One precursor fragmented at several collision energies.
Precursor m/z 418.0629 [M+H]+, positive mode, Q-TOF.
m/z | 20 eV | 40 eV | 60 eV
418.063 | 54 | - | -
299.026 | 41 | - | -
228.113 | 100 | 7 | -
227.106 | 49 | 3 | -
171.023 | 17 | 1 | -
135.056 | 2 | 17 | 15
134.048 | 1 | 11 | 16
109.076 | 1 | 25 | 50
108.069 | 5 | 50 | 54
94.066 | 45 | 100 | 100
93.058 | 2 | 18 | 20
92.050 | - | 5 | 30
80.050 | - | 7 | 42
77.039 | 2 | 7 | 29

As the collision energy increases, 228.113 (C13H14N3O+) gives way to 94.066 (C6H8N+) as the dominant ion.
Q: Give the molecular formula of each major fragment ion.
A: 299.026 C12H12ClN2O3S+, 228.113 C13H14N3O+, 135.056 C7H7N2O+, 109.076 C6H9N2+, 108.069 C6H8N2+, 94.066 C6H8N+, 93.058 C6H7N+, 92.050 C6H6N+
Q: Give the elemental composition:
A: C19H16ClN3O4S
Q: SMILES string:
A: O=C(Nc1ccccc1)Nc1cccc(NS(=O)(=O)c2cccc(Cl)c2O)c1
